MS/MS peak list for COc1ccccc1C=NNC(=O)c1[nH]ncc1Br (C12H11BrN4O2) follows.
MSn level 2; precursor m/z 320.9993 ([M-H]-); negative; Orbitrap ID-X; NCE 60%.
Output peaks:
78.918	100
144.940	99
41.998	42
65.014	21
117.045	17
117.929	16
116.921	9
118.029	3
